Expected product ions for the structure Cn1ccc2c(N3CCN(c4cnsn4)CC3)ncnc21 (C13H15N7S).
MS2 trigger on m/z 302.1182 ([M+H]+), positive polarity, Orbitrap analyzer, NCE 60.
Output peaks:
44.0492=20[C2H6N+] 107.0600=10 128.0273=15[C4H6N3S+] 132.0552=26[C7H6N3+] 175.0977=100[C9H11N4+] 201.1136=7[C11H13N4+]
